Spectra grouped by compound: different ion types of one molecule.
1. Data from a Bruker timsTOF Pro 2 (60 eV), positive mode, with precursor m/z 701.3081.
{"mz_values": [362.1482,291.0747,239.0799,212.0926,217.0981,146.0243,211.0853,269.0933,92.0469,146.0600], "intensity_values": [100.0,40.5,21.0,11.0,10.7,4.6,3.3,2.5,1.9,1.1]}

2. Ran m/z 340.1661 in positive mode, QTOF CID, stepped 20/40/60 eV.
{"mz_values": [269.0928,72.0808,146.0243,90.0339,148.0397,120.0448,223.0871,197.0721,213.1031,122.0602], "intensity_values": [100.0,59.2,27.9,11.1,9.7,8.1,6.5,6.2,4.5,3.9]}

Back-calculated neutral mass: 339.1594 from 701.3081 as [2M+Na]+; 339.1588 from 340.1661 as [M+H]+.
Question: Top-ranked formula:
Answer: C19H21N3O3
Question: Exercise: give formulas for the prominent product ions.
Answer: from the [M+H]+ precursor, 269.0928 C15H13N2O3+, 148.0397 C8H6NO2+, 146.0243 C8H4NO2+, 90.0339 C6H4N+, 72.0808 C4H10N+
Question: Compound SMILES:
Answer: O=C(Nc1ccccc1C(=O)N1CCCC1)c1noc2c1CCCC2
